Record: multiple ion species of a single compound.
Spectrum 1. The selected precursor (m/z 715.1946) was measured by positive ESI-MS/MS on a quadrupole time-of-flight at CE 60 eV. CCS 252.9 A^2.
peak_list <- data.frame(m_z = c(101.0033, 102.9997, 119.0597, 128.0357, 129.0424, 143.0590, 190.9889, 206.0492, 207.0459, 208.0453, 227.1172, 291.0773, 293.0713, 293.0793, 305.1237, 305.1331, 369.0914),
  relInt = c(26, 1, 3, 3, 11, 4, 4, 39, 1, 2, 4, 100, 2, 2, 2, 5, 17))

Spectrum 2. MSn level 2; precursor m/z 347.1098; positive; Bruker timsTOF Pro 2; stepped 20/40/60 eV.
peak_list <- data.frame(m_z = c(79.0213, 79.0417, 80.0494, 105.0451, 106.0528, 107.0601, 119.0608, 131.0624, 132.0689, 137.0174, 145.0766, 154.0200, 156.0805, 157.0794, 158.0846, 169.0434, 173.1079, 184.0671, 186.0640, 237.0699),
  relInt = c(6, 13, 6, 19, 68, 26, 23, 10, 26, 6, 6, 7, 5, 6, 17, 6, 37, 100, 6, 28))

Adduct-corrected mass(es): 346.1027 from 715.1946 as [2M+Na]+; 346.1025 from 347.1098 as [M+H]+.
Elemental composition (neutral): C14H22N2O4S2. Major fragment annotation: from the [2M+Na]+ precursor, 369.0914 C14H22N2NaO4S2+, 101.0033 C2H6NaOS+. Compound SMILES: COC(CS(=O)(=O)Nc1ccccc1N=S(C)(C)=O)C1CC1.
